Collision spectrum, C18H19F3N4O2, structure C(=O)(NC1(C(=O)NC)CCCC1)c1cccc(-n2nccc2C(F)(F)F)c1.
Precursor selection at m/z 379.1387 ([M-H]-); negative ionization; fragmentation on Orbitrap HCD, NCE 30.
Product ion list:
41.9985:3[CNO-] 135.0178:28[C4H2F3N2-] 167.0827:100[C8H11N2O2-] 211.0489:9[C10H6F3N2-] 379.1386:21[C18H18F3N4O2-]
